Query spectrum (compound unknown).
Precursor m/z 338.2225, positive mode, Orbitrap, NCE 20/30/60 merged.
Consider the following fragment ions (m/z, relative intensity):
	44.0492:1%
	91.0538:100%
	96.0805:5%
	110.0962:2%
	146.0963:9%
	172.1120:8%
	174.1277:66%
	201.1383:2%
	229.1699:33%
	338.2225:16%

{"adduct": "[M+H]+", "fragments": "229.1699 C15H21N2+, 174.1277 C12H16N+, 172.1120 C12H14N+, 146.0963 C10H12N+, 91.0538 C7H7+", "diagnostic_ions": "91.0538 = benzyl/tropylium", "formula": "C21H27N3O", "rdbe": "10", "groups": "tertiary amine; benzene ring; pyridine; piperidine", "smiles": "Cc1cc(OC2CN(C3CCN(Cc4ccccc4)CC3)C2)ccn1"}
